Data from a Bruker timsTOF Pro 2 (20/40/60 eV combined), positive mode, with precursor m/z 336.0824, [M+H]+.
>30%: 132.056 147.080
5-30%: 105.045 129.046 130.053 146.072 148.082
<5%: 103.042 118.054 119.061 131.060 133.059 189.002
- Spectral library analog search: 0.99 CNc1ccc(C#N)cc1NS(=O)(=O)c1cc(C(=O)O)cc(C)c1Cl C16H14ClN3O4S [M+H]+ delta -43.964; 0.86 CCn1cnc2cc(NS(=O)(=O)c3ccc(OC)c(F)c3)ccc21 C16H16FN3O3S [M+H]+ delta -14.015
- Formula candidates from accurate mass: C15H14FN3O3S (+3.4 ppm), C7H19ClFN7OS2 (-4.1 ppm), C9H14ClF4N5O2 (-6.2 ppm); 89 CHNOPSFCl formulas within 10 ppm
- Empirical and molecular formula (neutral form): C15H14FN3O3S
- Proposed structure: CNc1ccc(C#N)cc1NS(=O)(=O)c1ccc(OC)c(F)c1
